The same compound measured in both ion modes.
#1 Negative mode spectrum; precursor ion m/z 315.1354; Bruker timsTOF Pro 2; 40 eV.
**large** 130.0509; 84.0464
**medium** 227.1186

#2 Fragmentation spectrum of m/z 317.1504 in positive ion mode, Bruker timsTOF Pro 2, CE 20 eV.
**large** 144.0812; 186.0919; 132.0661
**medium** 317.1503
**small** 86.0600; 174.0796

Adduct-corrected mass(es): 316.1427 from 315.1354 as [M-H]-, 316.1431 from 317.1504 as [M+H]+.
- What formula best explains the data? C17H20N2O4
- Major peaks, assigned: from the [M-H]- precursor, 227.1186 C14H15N2O-, 130.0509 C5H8NO3-, 84.0464 C4H6NO-
- Annotated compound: 4-[3-(5-methyl-1H-indol-3-yl)propanoyl]morpholine-2-carboxylic acid
- SMILES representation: Cc1ccc2[nH]cc(CCC(=O)N3CCOC(C(=O)O)C3)c2c1
